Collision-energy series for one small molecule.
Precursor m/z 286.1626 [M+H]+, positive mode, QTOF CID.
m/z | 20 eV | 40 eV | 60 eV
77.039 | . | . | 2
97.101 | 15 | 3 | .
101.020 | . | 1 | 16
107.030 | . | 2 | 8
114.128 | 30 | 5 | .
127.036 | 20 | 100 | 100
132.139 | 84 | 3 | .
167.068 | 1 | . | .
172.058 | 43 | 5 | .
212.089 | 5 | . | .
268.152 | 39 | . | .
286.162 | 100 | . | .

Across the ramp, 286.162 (C15H22F2NO2+) is the base peak at the low end and 127.036 (C7H5F2+) at the high end.
Assigned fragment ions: 268.152 C15H20F2NO+, 172.058 C8H8F2NO+, 132.139 C7H18NO+, 127.036 C7H5F2+, 114.128 C7H16N+, 97.101 C7H13+
Determine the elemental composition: C15H21F2NO2
Top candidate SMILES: CC(C)(C)CC(CO)NC(=O)Cc1ccc(F)c(F)c1
